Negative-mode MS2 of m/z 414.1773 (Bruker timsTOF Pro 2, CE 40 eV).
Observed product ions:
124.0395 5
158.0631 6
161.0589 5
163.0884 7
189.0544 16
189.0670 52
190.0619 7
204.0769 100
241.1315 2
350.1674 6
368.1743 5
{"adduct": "[M+HCOO]-", "formula": "C19H23N5O3", "smiles": "CN(Cc1cccc(C(N)=O)c1)C(=O)C1CC(=O)N(C)C1c1nccn1C"}
